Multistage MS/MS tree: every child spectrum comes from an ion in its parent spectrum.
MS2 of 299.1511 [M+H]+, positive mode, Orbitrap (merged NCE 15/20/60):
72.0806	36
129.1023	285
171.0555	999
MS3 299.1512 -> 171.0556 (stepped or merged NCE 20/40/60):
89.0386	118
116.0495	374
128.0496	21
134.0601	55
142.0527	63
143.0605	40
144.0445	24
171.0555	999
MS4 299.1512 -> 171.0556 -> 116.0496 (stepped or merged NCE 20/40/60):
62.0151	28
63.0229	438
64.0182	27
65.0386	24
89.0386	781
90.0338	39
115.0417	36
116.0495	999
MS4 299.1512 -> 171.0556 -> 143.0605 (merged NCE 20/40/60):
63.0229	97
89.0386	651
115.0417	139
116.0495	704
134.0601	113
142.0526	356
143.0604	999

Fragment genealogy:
C16H19N4O2+ -(C6H12N2O)-> C10H7N2O+ -(C2HNO)-> C8H6N+
C16H19N4O2+ -(C6H12N2O)-> C10H7N2O+ -(CO)-> C9H7N2+
{"formula": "C16H18N4O2", "class": "Carboxylic acids and derivatives / Amino acids, peptides, and analogues", "smiles": "O=C(NCC(=O)N1CCCC1)Nc1ccc2cnccc2c1"}
